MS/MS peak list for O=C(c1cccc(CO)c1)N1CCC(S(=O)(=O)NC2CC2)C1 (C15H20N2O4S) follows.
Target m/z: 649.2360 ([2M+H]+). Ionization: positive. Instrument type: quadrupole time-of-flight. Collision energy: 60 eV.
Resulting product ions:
135.0475	61
135.0448	100
120.0487	5
119.0504	22
107.0508	7
CCS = 243.0
